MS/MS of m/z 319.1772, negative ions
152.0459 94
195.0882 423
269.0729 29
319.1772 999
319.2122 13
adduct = [M-H]-
formula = C16H24N4O3
fragments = 195.0882 C8H11N4O2-; 152.0459 C6H6N3O2-
groups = ester, amide, methoxy, pyrimidine
smiles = C(CNc1ccnc(C(=O)OC)n1)NC(=O)CC1CCCCC1
instrument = Orbitrap ID-X
collision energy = NCE 20%
